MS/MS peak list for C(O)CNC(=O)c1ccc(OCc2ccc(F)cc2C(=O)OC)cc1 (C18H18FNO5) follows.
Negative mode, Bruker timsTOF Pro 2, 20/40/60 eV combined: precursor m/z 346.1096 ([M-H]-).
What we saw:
MAJOR: m/z 346.1109 [C18H17FNO5-]; 132.0462; 125.0397; 95.0295 [C6H4F-]
MODERATE: m/z 176.0713 [C10H10NO2-]; 162.0557 [C9H8NO2-]; 118.0416 [C8H6O-]; 118.0315; 93.0360
MINOR: m/z 148.0387 [C8H6NO2-]; 131.0370; 106.0403
Collision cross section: 180.9
